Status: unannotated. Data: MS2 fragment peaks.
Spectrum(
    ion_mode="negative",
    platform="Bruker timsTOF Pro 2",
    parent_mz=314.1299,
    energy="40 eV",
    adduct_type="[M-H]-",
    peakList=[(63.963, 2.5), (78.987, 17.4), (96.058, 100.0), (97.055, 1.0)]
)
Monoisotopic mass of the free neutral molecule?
315.1365
Which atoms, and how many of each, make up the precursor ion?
C12H20N5O3S-
Assign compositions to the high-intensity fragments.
96.058 C4H6N3-, 78.987 CH3O2S-
Formula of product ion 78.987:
CH3O2S-
Interpret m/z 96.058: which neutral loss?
C8H14N2O3S
What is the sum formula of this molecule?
C12H21N5O3S
How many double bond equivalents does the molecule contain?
5
What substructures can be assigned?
amide, sulfonamide, piperidine
Resolved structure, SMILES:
C1CC(n2nc(C)nc2C)CN(C(=O)CNS(C)(=O)=O)C1
What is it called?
N-{2-[3-(3,5-dimethyl-1H-1,2,4-triazol-1-yl)piperidin-1-yl]-2-oxoethyl}methanesulfonamide
